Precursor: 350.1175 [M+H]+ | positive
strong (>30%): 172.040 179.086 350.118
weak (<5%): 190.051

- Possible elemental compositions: C9H16F5N7S (-1.7 ppm), C16H19N3O4S (+1.7 ppm), C13H23ClF3NO2S (+3.5 ppm), C12H15N9O2S (+9.4 ppm); 85 CHNOPSFCl formulas within 10 ppm
- Best-fit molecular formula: C16H19N3O4S
- Which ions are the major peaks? 172.040 C10H6NO2+
- Lost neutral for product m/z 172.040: C6H14N2O2S
- RDB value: 9
- Best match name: 3-[(3S)-4-methanesulfonyl-3-methylpiperazine-1-carbonyl]-1,4-dihydroquinolin-4-one
- Deduced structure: CC1CN(C(=O)c2c[nH]c3ccccc3c2=O)CCN1S(C)(=O)=O
- Instrument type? Bruker timsTOF Pro 2
- CE: 20 eV
- Collision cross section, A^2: 174.9
